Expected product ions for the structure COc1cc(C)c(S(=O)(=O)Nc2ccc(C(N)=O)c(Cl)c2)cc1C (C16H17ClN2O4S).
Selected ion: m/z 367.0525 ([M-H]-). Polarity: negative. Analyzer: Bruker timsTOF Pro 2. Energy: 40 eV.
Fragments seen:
Abundant: 252.0909 | Less abundant: 169.0661 209.0846 288.0670 352.0288 367.0539 | Low abundance: 166.0088 169.0172 183.0123 208.0773 251.0828 287.0588
